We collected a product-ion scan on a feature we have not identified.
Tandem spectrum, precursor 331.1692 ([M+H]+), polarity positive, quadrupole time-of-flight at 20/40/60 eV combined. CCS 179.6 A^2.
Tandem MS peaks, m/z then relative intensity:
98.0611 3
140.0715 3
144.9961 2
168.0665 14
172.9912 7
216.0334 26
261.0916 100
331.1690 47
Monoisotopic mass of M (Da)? 330.1613. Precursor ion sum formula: C15H27N2O4S+. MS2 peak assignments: 261.0916 C10H17N2O4S+, 216.0334 C8H10NO4S+, 172.9912 C6H5O4S+. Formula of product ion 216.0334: C8H10NO4S+. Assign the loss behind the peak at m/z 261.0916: C5H10. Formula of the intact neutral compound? C15H26N2O4S. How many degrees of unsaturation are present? 4. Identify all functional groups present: amide; sulfonamide; furan. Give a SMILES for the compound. CCN(C(=O)c1cc(S(=O)(=O)N(C)C)c(C)o1)C(C)C(C)C.
